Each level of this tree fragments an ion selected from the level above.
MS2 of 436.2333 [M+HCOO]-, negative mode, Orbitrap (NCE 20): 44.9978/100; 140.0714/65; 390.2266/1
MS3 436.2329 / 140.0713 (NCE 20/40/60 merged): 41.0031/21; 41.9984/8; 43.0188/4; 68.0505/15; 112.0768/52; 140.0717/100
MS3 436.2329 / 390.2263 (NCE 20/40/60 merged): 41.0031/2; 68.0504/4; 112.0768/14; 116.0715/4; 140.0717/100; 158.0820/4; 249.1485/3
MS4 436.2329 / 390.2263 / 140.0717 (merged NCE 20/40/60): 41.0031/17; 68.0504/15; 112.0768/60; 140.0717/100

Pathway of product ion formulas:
C23H34NO7-, minus C16H24O5 gives C7H10NO2-
C23H34NO7-, minus CH2O2 gives C22H32NO5-, minus C15H22O3 gives C7H10NO2-
{"formula": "C22H33NO5", "class": "Organoheterocyclic compounds / Naphthofurans", "smiles": "CC(=O)NC(C(=O)OC1CCC(C)(C)C2CC=C3C(=O)OCC3C12C)C(C)C", "name": "Berkedrimane A", "reported_from": "Penicillium solitum"}
